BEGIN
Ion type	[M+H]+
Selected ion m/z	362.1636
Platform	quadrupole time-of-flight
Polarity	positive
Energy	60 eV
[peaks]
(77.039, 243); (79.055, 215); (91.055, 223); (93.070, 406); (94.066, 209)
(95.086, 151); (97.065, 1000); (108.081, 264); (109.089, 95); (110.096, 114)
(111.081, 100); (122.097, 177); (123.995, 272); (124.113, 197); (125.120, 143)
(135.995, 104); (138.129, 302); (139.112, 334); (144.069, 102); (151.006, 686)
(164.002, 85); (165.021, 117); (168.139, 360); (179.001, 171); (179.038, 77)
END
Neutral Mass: 361.1557
Precursor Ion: C19H25ClN3O2+
Fragments: 168.139 C10H18NO+, 151.006 C7H4ClN2+, 139.112 C9H15O+, 138.129 C9H16N+, 123.995 C6H3ClN+, 108.081 C7H10N+, 97.065 C6H9O+, 93.070 C7H9+
Diagnostic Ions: 77.039 = phenyl
Formula: C19H24ClN3O2
Rdbe: 9
Smiles: CC1(C)CN(CCC(=O)Nc2ccc(C#N)c(Cl)c2)C1C1CCCO1
